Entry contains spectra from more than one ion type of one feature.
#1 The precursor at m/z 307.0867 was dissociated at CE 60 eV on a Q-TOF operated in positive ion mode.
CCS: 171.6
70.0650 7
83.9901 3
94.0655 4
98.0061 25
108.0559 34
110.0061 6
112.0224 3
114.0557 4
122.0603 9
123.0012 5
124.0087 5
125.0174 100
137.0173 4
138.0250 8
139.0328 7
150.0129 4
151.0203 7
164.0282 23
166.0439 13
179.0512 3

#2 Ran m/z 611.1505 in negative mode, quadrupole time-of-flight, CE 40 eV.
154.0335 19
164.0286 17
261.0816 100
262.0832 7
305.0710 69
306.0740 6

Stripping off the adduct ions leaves 306.0794 from 307.0867 as [M+H]+; 306.0789 from 611.1505 as [2M-H]-.
Formula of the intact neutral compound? C13H14N4O3S. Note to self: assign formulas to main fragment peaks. from the [2M-H]- precursor, 261.0816 C12H13N4OS-; 164.0286 C7H6N3S-. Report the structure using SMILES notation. Cn1cc(-c2ncc(C(=O)N3CCCC3C(=O)O)s2)cn1.
